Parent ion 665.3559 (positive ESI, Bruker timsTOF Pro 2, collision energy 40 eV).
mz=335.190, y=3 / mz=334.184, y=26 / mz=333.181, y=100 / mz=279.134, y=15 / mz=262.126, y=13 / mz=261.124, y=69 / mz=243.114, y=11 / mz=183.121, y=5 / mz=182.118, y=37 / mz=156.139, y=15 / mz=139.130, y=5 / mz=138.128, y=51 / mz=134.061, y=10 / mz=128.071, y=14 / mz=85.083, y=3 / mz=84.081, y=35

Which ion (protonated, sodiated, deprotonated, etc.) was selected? [2M+H]+
Neutral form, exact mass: 332.1736
What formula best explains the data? C18H24N2O4
Which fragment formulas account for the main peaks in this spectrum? 333.181 C18H25N2O4+, 279.134 C14H19N2O4+, 261.124 C14H17N2O3+, 182.118 C10H16NO2+, 156.139 C9H18NO+, 138.128 C9H16N+, 128.071 C6H10NO2+, 84.081 C5H10N+
Can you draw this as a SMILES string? O=C(O)c1cccc(CNC(=O)N2CCC(OC3CCC3)CC2)c1
